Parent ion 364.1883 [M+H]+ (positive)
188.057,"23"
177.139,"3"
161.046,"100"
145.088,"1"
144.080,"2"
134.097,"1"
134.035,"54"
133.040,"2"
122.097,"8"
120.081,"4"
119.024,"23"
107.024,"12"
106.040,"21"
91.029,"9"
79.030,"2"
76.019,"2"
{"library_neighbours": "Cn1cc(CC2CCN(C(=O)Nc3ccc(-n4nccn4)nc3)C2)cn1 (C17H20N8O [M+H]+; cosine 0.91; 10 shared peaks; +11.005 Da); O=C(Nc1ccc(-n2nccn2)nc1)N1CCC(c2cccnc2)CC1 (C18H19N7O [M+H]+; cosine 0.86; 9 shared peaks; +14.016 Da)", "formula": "C19H21N7O", "groups": "urea; pyridine; piperidine", "name": "4-(6-methylpyridin-3-yl)-N-[6-(2H-1,2,3-triazol-2-yl)pyridin-3-yl]piperidine-1-carboxamide", "smiles": "n1cc(C2CCN(C(=O)Nc3ccc(-n4nccn4)nc3)CC2)ccc1C", "instrument": "Bruker timsTOF Pro 2", "collision_energy": "60 eV", "ccs": "179.6"}
